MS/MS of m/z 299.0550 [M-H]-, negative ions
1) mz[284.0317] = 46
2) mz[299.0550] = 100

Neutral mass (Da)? 300.0634
Assigned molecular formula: C16H12O6
Which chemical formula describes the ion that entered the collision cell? C16H11O6-
Ontology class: Flavonoids / O-methylated flavonoids
Anyone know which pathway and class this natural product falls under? Shikimates and Phenylpropanoids / Flavonoids / Flavones
Does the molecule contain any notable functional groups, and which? phenol, methoxy, benzene ring
Assigned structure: COc1ccc(-c2cc(=O)c3c(O)cc(O)cc3o2)cc1O
Library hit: Diosmetin
Instrument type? Orbitrap ID-X
Which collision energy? NCE 20%
